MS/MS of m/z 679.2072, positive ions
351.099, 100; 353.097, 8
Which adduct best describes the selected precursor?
[2M+Na]+
Which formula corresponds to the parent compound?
C14H20N2O5S
Exercise: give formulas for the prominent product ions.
351.099 C14H20N2NaO5S+
Instrument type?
Bruker timsTOF Pro 2
Which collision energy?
20 eV
CCS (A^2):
250.9
